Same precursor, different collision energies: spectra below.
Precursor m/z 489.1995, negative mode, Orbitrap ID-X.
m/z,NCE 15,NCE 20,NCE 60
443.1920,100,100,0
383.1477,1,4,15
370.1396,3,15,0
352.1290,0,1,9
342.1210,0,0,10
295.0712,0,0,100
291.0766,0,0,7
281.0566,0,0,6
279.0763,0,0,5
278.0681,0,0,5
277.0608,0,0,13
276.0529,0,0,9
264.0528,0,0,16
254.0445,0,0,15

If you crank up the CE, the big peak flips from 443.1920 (C22H27N4O6-) to 295.0712 (C16H11N2O4-).
Q: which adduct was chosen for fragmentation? [M+HCOO]-
Fragment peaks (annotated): 443.1920 C22H27N4O6-; 370.1396 C19H20N3O5-; 295.0712 C16H11N2O4-; 277.0608 C16H9N2O3-
Proposed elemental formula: C22H28N4O6
Compound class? Anthraquinones
Give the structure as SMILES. O=C1c2c(O)ccc(O)c2C(=O)c2c(NCCNCCO)ccc(NCCNCCO)c21
What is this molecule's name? mitoxantrone
